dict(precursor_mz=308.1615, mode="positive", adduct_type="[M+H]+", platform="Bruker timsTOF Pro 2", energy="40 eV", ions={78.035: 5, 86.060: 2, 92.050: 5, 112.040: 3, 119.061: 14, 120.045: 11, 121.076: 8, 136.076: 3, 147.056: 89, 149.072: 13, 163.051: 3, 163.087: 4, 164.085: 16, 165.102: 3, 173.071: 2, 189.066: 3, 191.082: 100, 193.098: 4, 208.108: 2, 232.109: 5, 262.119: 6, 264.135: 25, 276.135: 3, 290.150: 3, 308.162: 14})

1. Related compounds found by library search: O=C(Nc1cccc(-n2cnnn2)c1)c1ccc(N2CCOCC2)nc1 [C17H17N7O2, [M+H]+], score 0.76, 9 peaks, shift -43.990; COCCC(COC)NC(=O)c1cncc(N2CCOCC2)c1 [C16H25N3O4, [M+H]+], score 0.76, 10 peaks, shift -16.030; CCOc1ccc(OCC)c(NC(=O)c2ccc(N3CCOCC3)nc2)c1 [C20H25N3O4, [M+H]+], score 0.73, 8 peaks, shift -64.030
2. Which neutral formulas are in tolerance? C15H21N3O4 (+3.3 ppm), C10H22ClN7O2 (+6.1 ppm), C15H22ClN5 (-7.0 ppm), C15H24ClF2NO (+9.0 ppm), C12H22F5NO2 (-9.3 ppm); 23 CHNOPSFCl formulas within 10 ppm
3. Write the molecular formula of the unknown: C15H21N3O4
4. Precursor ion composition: C15H22N3O4+
5. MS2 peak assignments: 264.135 C13H18N3O3+, 262.119 C13H16N3O3+, 191.082 C10H11N2O2+, 149.072 C8H9N2O+, 147.056 C8H7N2O+, 121.076 C7H9N2+, 120.045 C7H6NO+, 119.061 C7H7N2+
6. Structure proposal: COC(=O)CCCNC(=O)c1ccc(N2CCOCC2)nc1
